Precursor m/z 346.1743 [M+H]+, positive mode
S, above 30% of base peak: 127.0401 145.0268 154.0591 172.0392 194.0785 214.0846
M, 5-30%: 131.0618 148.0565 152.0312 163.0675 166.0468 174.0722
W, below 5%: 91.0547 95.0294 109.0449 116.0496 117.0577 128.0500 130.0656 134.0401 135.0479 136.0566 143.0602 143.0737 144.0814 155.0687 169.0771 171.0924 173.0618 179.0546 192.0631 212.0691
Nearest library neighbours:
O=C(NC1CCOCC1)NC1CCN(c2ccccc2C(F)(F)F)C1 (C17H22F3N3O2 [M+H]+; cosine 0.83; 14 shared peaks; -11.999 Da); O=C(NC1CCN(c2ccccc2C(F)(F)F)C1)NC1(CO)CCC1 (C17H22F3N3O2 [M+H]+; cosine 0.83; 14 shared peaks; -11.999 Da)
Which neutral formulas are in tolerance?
C18H26ClF2NO (-0.2 ppm), C16H22F3N3O2 (+1.8 ppm), C19H21F2N3O (+5.1 ppm), C10H25ClFN7O3 (-6.1 ppm), C14H21F6N3 (+8.9 ppm); 48 CHNOPSFCl formulas within 10 ppm
Which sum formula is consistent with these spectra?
C16H22F3N3O2
Annotated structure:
CCC(CO)NC(=O)NC1CCN(c2ccccc2C(F)(F)F)C1
Compound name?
3-[(2S)-1-hydroxybutan-2-yl]-1-{1-[2-(trifluoromethyl)phenyl]pyrrolidin-3-yl}urea
Instrument:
Bruker timsTOF Pro 2
CE:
60 eV
CCS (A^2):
175.3
